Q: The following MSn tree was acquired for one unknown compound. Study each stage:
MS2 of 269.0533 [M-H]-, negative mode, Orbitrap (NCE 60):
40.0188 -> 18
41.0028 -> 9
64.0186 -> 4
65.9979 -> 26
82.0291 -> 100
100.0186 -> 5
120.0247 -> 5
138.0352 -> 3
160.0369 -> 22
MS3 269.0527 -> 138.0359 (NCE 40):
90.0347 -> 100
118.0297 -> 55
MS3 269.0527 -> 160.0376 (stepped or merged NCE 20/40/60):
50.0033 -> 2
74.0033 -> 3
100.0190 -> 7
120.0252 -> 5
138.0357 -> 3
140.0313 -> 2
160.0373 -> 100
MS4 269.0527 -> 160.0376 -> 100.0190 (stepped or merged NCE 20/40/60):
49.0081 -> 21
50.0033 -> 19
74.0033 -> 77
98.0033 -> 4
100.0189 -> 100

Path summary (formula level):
C12H8F3N2O2- -(C5H3NO2)-> C7H5F3N- -(F3H3)-> C7H2N-
formula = C12H9F3N2O2
name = leflunomide
smiles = c1cc(NC(=O)c2cnoc2C)ccc1C(F)(F)F
